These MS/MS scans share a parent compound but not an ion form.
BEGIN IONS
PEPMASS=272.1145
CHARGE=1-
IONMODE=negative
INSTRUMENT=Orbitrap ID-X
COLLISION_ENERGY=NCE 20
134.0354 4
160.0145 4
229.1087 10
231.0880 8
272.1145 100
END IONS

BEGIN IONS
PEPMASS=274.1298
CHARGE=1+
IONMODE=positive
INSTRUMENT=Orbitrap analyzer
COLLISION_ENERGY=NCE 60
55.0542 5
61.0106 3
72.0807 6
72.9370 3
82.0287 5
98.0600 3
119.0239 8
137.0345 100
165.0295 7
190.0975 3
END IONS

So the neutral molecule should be 273.1218 from 272.1145 as [M-H]-, 273.1225 from 274.1298 as [M+H]+.
Predicted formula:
C13H15N5O2
Fragmentation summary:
from the [M-H]- precursor, 231.0880 C11H11N4O2-, 134.0354 C6H4N3O-
SMILES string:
Cc1noc(-c2ccc(NC(=O)N3CCCC3)cn2)n1
